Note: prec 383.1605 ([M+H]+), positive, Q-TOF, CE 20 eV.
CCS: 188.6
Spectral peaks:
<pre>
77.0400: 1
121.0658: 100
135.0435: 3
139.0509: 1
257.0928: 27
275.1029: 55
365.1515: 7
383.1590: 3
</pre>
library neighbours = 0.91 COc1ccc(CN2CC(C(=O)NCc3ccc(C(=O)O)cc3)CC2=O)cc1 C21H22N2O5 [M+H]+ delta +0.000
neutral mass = 382.1529
formula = C21H22N2O5
fragments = 365.1515 C21H21N2O4+; 275.1029 C14H15N2O4+; 257.0928 C14H13N2O3+; 121.0658 C8H9O+
diagnostic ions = 121.0658 = methoxybenzyl
smiles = COc1ccc(CN2CC(C(=O)NCc3cccc(C(=O)O)c3)CC2=O)cc1
